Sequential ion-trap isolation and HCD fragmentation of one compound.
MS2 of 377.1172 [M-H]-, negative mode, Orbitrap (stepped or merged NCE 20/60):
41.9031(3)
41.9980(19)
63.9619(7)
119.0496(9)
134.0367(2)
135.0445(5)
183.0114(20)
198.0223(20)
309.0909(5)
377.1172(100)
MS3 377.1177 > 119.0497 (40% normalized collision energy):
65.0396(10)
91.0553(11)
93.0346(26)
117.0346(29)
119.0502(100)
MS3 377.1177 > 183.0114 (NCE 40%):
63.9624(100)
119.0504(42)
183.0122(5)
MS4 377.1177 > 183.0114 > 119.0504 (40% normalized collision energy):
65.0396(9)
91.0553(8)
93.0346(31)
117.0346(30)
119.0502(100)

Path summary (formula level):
C18H21N2O5S- -(C10H14N2O4S)-> C8H7O-
C18H21N2O5S- -(C10H14N2O2)-> C8H7O3S- -(O2S)-> C8H7O-
Formula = C18H22N2O5S
Smiles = O=C(NS(=O)(=O)c1ccc2c(c1)CCO2)C1CCN(C(=O)C2CC2)CC1
